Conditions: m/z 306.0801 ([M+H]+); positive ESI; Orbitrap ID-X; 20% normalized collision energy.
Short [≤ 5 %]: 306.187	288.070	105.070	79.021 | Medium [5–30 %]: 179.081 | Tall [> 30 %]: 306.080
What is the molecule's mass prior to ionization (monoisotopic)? 305.0731. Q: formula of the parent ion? C15H14ClFN3O+. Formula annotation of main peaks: 288.070 C15H12ClFN3+. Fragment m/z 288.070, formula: C15H12ClFN3+. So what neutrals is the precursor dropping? H2O (water) to 288.070. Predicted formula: C15H13ClFN3O. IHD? 10. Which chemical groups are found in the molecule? amide, benzene ring, aryl fluoride, aryl chloride. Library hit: N-(4-Chloro-3-fluorophenyl)-5,6,7,8-tetrahydrocinnoline-3-carboxamide. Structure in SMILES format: C1CCCc2nnc(C(=O)Nc3ccc(Cl)c(F)c3)cc21.
